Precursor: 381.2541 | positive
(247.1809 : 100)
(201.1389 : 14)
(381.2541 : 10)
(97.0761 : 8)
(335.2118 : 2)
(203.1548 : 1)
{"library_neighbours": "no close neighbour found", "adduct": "[M+H]+", "formula": "C24H32N2O2", "name": "Eprazinone", "smiles": "CCOC(CN1CCN(CC(C)C(=O)c2ccccc2)CC1)c1ccccc1", "instrument": "Orbitrap ID-X", "collision_energy": "20% (normalized)"}
